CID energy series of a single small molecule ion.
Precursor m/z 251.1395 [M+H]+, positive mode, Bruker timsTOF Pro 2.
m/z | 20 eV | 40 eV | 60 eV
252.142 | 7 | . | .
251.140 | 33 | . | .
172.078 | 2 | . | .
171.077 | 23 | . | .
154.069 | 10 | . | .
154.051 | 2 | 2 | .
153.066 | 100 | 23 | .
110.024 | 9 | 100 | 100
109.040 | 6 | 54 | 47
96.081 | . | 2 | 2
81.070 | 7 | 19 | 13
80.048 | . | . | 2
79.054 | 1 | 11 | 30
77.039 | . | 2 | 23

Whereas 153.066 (C7H9N2O2+) is the most intense fragment under gentle conditions, 110.024 (C5H4NO2+) prevails under harsh ones.
Q: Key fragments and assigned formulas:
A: 171.077 C7H11N2O3+; 153.066 C7H9N2O2+; 110.024 C5H4NO2+; 109.040 C5H5N2O+; 81.070 C6H9+; 79.054 C6H7+; 77.039 C6H5+
Q: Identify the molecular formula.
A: C13H18N2O3
Q: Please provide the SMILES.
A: Cc1cc(C(=O)N2CCOC3CCCCC32)no1
